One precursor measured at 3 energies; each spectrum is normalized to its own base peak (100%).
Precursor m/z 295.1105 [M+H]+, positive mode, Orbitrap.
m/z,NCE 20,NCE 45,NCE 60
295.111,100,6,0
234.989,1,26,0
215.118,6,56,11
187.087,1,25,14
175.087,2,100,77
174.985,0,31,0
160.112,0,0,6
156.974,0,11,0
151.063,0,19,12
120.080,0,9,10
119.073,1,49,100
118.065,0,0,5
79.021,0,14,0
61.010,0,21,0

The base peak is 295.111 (C14H19N2O3S+) when the collision energy is low and 119.073 (C8H9N+) when it is high.
Peak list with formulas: 215.118 C13H15N2O+; 187.087 C11H11N2O+; 175.087 C10H11N2O+; 120.080 C8H10N+; 119.073 C8H9N+; 79.021 C2H7OS+; 61.010 C2H5S+
Formula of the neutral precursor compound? C14H18N2O3S
Structure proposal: N1(C(=O)c2ccnc(C3CC3)c2)CCC(S(C)(=O)=O)C1
